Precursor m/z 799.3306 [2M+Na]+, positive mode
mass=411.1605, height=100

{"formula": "C20H22F2N4O2", "instrument": "Bruker timsTOF Pro 2", "collision_energy": "40 eV", "ccs": "288.3"}
